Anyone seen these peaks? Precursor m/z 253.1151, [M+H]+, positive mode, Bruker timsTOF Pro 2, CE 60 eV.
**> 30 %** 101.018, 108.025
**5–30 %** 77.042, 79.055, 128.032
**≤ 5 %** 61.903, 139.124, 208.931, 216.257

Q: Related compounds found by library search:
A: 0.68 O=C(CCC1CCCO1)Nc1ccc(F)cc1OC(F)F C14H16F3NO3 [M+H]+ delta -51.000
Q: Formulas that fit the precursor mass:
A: C13H14F2N2O (+1.6 ppm), C8H12N8O2 (-2.0 ppm), C6H11F3N8 (+7.7 ppm); 15 CHNOPSFCl formulas within 10 ppm
Q: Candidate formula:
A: C13H14F2N2O
Q: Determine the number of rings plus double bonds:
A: 7
Q: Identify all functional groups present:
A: alcohol; aniline nitrogen; nitrile; benzene ring; aryl fluoride
Q: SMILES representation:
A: C(#N)c1cc(F)c(NC2CCC(O)CC2)c(F)c1
Q: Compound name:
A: 3,5-difluoro-4-{[(1r,4r)-4-hydroxycyclohexyl]amino}benzonitrile
